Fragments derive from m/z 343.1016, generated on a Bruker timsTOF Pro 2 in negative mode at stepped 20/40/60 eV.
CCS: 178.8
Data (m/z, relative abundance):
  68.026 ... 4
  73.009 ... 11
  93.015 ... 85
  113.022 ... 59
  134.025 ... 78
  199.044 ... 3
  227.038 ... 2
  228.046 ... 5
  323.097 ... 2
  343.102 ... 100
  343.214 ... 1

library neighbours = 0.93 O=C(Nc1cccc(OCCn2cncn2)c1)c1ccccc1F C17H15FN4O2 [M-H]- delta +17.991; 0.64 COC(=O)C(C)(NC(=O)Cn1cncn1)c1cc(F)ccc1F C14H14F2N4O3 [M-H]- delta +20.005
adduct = [M-H]-
candidate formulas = C18H18FN2O2P (-0.3 ppm), C17H14F2N4O2 (+1.1 ppm), C10H25N4O3PS2 (-4.9 ppm), C17H23ClFO2P (-5.7 ppm); 86 CHNOPSFCl formulas within 10 ppm
formula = C17H14F2N4O2
fragments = 228.046 C13H7FNO2-; 134.025 C7H4NO2-; 113.022 C6H3F2-
rdbe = 12
groups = amide; benzene ring; aryl fluoride
smiles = O=C(Nc1cccc(OCCn2cncn2)c1)c1ccc(F)cc1F
name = 2,4-difluoro-N-{3-[2-(1H-1,2,4-triazol-1-yl)ethoxy]phenyl}benzamide
